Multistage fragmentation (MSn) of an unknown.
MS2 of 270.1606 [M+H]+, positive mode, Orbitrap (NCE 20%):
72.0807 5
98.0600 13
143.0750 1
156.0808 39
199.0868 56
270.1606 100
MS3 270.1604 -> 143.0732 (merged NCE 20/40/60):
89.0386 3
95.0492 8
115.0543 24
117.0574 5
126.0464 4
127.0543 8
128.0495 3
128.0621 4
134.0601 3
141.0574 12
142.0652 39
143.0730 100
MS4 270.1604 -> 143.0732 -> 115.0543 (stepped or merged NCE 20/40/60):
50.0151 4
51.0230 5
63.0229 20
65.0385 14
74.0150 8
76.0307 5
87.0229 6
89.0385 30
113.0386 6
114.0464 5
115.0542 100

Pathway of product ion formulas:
C16H20N3O+ -(C6H11N2O)-> C10H9N+ -(CH2N)-> C9H7+
Formula	C16H19N3O
Smiles	O=C(NCCc1ccc2ncccc2c1)N1CCCC1
